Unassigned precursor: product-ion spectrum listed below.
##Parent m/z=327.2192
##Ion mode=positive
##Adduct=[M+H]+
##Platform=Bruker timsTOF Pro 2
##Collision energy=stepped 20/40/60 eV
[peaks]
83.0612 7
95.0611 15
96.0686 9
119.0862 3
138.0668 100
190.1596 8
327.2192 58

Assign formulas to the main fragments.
138.0668 C6H8N3O+, 96.0686 C5H8N2+, 95.0611 C5H7N2+
Can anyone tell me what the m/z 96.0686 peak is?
C5H8N2+
Interpret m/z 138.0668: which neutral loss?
C13H19N
Composition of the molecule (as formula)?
C19H26N4O
Resolved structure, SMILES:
CCc1ccc(C2CCCN(C(=O)NCc3cncn3C)C2)cc1
